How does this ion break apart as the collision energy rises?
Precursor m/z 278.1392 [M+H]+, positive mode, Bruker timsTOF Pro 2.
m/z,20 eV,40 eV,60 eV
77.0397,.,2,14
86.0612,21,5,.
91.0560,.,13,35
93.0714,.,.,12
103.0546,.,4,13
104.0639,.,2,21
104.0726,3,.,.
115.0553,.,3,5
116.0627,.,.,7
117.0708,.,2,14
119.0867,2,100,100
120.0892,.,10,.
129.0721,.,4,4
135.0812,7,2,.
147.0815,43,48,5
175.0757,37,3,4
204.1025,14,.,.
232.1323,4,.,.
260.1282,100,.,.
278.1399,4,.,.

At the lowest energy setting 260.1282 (C15H18NO3+) is the base peak; at the highest, 119.0867 (C9H11+) is.
FORMULA	C15H19NO4
SMILES	Cc1cc2c(cc1C)OC(C(=O)NCC(C)C(=O)O)C2
